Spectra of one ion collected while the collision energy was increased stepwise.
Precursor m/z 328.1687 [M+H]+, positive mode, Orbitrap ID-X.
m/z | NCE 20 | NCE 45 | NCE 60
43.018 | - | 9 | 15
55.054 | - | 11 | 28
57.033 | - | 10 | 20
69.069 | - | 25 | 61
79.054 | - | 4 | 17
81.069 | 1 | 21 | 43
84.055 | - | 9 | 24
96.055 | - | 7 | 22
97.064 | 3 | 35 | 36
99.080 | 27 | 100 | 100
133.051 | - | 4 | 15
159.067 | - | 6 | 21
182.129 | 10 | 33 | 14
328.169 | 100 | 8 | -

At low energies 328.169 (C15H26N3O3S+) dominates the spectrum; 99.080 (C6H11O+) does so at high energies.
Propose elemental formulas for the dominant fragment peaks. 182.129 C9H16N3O+, 133.051 C8H7NO+, 99.080 C6H11O+, 97.064 C6H9O+, 96.055 C4H6N3+, 84.055 C3H6N3+, 81.069 C6H9+, 79.054 C6H7+. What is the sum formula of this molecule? C15H25N3O3S. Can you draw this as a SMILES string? O=S(=O)(Nc1cnn(CC2CCOCC2)c1)C1CCCCC1.
